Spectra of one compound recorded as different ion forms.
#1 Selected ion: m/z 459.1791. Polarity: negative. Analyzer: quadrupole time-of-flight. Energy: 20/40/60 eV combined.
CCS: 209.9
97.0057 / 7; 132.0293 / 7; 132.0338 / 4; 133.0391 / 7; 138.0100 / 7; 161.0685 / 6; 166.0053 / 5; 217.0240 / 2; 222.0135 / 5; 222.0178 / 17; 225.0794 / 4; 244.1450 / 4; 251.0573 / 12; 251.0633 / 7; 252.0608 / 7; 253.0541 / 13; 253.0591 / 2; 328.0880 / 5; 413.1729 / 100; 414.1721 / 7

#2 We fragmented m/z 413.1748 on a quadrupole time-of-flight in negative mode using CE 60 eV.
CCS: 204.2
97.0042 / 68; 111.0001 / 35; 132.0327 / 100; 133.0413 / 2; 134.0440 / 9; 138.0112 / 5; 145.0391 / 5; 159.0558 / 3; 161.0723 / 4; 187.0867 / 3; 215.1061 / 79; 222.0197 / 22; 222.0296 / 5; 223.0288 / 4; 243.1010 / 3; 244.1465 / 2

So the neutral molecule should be 414.1809 from 459.1791 as [M+HCOO]-, 414.1821 from 413.1748 as [M-H]-.
{"formula": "C22H27ClN4O2", "fragments": "from the [M+HCOO]- precursor, 413.1729 C22H26ClN4O2-; 244.1450 C14H18N3O-; 166.0053 C8H5ClNO-; 138.0100 C7H5ClN-; 133.0391 C7H5N2O-", "smiles": "CCN(CC(=O)NCc1ccc(Cl)cc1)C(=O)c1cccnc1N1CCCCC1"}
